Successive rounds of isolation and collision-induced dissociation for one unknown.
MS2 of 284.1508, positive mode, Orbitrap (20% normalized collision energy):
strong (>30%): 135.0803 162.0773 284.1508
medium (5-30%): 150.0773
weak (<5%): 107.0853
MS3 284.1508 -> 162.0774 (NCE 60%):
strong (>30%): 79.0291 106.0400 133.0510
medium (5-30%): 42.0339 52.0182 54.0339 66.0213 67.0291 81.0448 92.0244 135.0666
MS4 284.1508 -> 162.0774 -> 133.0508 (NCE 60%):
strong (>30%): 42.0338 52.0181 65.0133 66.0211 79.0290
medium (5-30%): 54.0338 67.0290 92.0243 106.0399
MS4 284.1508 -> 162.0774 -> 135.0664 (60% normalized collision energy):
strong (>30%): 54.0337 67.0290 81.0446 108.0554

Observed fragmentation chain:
C15H18N5O+ -(C8H10O)-> C7H8N5+ -(CH3N)-> C6H5N4+
C15H18N5O+ -(C8H10O)-> C7H8N5+ -(CHN)-> C6H7N4+
Q: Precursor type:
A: [M+H-H2O]+
Q: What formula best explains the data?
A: C15H19N5O2
Q: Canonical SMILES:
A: OC(CCNc1ncnc2c1ncn2C)c1cc(C)oc1C
